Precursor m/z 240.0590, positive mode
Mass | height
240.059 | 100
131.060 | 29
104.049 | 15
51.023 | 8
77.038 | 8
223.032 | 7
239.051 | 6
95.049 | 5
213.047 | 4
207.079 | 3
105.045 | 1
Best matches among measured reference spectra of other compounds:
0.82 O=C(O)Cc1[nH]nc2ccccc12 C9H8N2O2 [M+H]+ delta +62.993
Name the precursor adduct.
[M+H-H2O]+
Composition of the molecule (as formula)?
C13H11N3OS
Contained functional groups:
benzene ring; thiophene; imidazole
Elucidated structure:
ON=C(Cc1nc2ccccc2[nH]1)c1cccs1
Identified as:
(1Z)-2-(1H-benzimidazol-2-yl)-1-thien-2-ylethanone oxime
MS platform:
Orbitrap ID-X, MSn scans merged into one pseudo-MS2
Collision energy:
NCE 20/40/60/75 merged
